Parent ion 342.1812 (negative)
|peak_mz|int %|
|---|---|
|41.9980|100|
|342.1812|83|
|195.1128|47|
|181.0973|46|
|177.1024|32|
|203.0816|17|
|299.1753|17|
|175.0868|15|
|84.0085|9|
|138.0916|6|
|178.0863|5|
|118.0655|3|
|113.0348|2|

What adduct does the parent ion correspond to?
[M-H]-
Give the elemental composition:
C19H25N3O3
Which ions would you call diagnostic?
41.9980 = cyanate
What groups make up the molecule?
amide, imide, urea, benzene ring
Output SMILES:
O=C1N(CC(=O)NCc2ccc(C)cc2)C(=O)NC12CCCCC2C
Instrument:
Orbitrap ID-X
Which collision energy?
45% (normalized)
